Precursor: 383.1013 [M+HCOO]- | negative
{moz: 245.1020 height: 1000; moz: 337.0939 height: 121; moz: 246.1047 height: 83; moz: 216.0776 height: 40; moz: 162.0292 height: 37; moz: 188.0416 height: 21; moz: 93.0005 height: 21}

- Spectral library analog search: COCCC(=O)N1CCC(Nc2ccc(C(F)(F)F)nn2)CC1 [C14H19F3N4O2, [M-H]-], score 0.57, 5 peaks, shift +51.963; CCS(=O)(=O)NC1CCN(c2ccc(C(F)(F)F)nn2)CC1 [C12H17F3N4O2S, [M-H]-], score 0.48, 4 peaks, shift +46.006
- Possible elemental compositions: C14H15FN4O5 (+1.3 ppm), C12H17F3N4O2S (+2.0 ppm), C15H24Cl2O4 (-6.1 ppm), C10H21ClF2N2O6 (-7.5 ppm), C12H14F4N4O3 (+8.6 ppm); 84 CHNOPSFCl formulas within 10 ppm
- Which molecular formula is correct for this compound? C12H17F3N4O2S
- Can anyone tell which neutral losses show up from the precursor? CH2O2 (formic acid from the adduct) to 337.0939
- Candidate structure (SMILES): CCS(=O)(=O)N1CCC(Nc2ccc(C(F)(F)F)nn2)CC1
- What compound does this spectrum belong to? N-[1-(ethanesulfonyl)piperidin-4-yl]-6-(trifluoromethyl)pyridazin-3-amine
- Instrument: Bruker timsTOF Pro 2
- Which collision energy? 40 eV
- CCS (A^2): 180.9
